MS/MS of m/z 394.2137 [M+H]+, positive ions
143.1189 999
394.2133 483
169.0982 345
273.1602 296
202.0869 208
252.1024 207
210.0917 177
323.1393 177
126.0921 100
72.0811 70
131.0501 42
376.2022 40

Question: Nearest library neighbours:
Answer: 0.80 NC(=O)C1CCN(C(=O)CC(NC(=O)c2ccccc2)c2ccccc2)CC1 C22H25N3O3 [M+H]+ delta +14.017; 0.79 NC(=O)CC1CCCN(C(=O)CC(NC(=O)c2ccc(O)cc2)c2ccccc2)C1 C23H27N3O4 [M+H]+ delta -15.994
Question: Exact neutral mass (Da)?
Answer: 393.2052
Question: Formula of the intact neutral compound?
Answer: C23H27N3O3
Question: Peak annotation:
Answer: 273.1602 C16H21N2O2+; 169.0982 C8H13N2O2+; 143.1189 C7H15N2O+
Question: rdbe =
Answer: 12
Question: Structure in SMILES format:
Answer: O=C(CC(NC(=O)c1ccccc1)c1ccccc1)NCCC(=O)N1CCCC1
Question: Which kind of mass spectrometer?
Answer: Bruker timsTOF Pro 2
Question: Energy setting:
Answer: 20 eV
Question: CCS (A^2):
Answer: 201.2
